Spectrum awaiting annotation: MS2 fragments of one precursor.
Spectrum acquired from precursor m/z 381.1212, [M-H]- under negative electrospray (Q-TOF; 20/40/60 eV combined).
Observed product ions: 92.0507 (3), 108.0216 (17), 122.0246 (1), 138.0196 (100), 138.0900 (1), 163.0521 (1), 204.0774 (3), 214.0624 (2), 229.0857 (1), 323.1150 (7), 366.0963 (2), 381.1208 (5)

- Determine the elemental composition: C19H18N4O5
- Elucidated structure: c1ccc(-n2c(=O)c(NC(=O)COc3ccc([N+](=O)[O-])cc3)c(C)n2C)cc1
